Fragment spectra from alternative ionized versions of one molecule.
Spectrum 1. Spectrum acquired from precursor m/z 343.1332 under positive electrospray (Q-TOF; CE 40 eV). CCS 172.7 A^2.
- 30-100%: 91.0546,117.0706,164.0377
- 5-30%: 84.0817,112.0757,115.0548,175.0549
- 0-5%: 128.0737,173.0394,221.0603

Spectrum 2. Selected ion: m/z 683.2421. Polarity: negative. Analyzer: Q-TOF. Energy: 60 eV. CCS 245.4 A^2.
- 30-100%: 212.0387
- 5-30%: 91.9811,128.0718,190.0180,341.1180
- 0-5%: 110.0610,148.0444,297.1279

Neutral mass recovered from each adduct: 342.1259 from 343.1332 as [M+H]+, 342.1247 from 683.2421 as [2M-H]-.
{"formula": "C15H22N2O5S", "fragments": "from the [M+H]+ precursor, 164.0377 C5H10NO3S+; 117.0706 C9H9+; 112.0757 C6H10NO+; 91.0546 C7H7+; 84.0817 C5H10N+", "smiles": "O=C(O)C1CCCN(S(=O)(=O)NCC(O)Cc2ccccc2)C1", "name": "1-[(2-hydroxy-3-phenylpropyl)sulfamoyl]piperidine-3-carboxylic acid"}
